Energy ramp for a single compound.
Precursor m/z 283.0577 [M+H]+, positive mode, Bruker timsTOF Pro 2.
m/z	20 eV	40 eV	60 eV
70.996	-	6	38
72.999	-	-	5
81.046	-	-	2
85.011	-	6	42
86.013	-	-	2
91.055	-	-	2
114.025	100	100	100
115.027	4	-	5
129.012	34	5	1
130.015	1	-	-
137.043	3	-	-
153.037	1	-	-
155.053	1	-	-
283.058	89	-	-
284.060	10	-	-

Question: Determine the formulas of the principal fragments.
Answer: 114.025 C4H6N2S+
Question: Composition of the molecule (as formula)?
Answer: C12H14N2O2S2
Question: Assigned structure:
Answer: c1(CS(=O)(=O)c2ccc(C)c(C)c2)snnc1C
